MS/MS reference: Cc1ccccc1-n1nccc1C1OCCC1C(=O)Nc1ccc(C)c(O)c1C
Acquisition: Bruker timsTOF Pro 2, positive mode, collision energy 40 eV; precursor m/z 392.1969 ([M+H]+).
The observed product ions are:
Tall (> 30 %)	136.0768 164.0718 229.1343 392.1981
Medium (5–30 %)	159.0928 169.0783 199.1241 211.1242
